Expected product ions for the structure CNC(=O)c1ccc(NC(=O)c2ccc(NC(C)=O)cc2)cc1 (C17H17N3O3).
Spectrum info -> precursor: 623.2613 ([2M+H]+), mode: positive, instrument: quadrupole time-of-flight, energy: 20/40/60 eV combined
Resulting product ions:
mz <- c(120.0450, 162.0552, 270.1244, 281.0925, 312.1348)
intensity <- c(189, 218, 59, 999, 742)
annotation <- c("C7H6NO+", "C9H8NO2+", "C15H16N3O2+", "C16H13N2O3+", "C17H18N3O3+")
